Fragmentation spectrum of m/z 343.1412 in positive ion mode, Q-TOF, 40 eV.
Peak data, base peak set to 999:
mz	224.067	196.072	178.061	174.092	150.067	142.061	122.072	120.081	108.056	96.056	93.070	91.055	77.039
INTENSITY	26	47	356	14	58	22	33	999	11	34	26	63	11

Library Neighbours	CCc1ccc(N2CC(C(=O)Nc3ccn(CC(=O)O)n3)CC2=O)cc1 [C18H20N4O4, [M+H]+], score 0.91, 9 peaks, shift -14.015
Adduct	[M+H]+
Neutral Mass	342.1328
Candidate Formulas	C10H24ClN6O3P (+0.9 ppm), C17H18N4O4 (+3.3 ppm), C11H19N8O3P (+6.3 ppm), C18H19FN4S (+7.2 ppm); 65 CHNOPSFCl formulas within 10 ppm
Formula	C17H18N4O4
Rdbe	11
Smiles	Cc1ccc(N2CC(C(=O)Nc3ccn(CC(=O)O)n3)CC2=O)cc1
Name	2-{3-[1-(4-methylphenyl)-5-oxopyrrolidine-3-amido]-1H-pyrazol-1-yl}acetic acid
